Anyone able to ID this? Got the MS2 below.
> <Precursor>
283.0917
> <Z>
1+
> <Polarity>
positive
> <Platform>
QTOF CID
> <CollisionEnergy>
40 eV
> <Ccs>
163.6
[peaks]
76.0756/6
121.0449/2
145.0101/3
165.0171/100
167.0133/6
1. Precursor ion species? [M+H]+
2. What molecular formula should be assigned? C13H15FN2O2S
3. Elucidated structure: CC(O)CNC(=O)NCc1cc2cc(F)ccc2s1
4. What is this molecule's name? 1-[(5-fluoro-1-benzothiophen-2-yl)methyl]-3-[(2R)-2-hydroxypropyl]urea
